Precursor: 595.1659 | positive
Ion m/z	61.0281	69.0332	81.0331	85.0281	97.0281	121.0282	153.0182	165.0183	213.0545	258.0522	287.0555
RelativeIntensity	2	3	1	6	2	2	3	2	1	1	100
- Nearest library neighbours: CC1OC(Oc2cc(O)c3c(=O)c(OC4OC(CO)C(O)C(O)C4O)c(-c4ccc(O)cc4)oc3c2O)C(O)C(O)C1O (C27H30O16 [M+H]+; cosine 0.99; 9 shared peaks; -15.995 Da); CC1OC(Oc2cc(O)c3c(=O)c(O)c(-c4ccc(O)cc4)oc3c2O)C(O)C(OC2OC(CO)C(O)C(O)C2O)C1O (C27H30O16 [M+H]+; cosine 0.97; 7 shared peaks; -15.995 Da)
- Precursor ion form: [M+H]+
- Formula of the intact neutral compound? C27H30O15
- How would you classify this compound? Flavonoids / Flavonoid glycosides
- Biosynthetic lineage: Shikimates and Phenylpropanoids > Flavonoids
- Which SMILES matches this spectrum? CC1OC(Oc2cc(O)c3c(=O)c(OC4OC(CO)C(O)C(O)C4O)c(-c4ccc(O)cc4)oc3c2)C(O)C(O)C1O
- From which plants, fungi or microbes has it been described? Vicia faba, Arabidopsis thaliana, Sinocrassula indica and others
- MS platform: Orbitrap ID-X
- Which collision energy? 60% (normalized)
